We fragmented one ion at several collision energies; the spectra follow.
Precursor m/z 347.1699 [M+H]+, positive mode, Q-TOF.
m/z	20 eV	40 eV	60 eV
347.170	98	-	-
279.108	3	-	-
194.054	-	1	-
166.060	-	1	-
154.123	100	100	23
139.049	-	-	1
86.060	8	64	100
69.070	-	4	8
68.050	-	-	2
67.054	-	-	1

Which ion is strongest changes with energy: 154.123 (C9H16NO+) at the low end, 86.060 (C4H8NO+) at the high end.
{"formula": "C15H21F3N4O2", "smiles": "O=C(Nc1cnn(CC(F)(F)F)c1)C1COCCN1CC1CCC1"}
